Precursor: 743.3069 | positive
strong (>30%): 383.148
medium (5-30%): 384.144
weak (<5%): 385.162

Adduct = [2M+Na]+
Neutral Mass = 360.1586
Formula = C21H20N4O2
Rdbe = 14
Instrument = Bruker timsTOF Pro 2
Collision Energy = 40 eV
Ccs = 289.7
